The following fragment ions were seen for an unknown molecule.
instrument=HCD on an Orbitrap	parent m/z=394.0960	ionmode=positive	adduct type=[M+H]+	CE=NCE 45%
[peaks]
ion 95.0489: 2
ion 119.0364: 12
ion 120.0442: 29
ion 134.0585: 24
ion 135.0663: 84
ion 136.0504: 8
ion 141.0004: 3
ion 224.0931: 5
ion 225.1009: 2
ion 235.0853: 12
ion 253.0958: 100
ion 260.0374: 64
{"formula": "C19H15N5O3S", "smiles": "O=C(Nc1nc2ccncc2[nH]1)c1ccc(NS(=O)(=O)c2ccccc2)cc1"}
